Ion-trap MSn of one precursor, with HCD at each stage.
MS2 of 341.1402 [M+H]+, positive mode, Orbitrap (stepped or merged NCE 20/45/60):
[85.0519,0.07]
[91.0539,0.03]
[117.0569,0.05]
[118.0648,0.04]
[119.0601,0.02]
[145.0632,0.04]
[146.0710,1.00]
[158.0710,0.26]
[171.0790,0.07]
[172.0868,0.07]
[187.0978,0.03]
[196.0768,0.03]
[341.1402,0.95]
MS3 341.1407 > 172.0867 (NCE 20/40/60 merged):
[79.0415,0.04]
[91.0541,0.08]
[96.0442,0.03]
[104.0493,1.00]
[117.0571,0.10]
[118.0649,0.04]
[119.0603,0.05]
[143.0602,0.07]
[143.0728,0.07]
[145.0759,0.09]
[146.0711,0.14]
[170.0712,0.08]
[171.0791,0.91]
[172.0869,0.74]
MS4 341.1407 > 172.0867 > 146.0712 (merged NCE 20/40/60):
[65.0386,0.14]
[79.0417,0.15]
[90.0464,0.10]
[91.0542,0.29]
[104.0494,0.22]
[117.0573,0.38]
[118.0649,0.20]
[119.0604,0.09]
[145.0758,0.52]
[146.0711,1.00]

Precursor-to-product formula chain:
C18H18FN4O2+ -(C8H8FNO2)-> C10H10N3+ -(C2H2)-> C8H8N3+
- What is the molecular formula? C18H17FN4O2
- Report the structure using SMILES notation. O=C(COc1ccc(F)cc1)NCCn1cc(-c2ccncc2)cn1
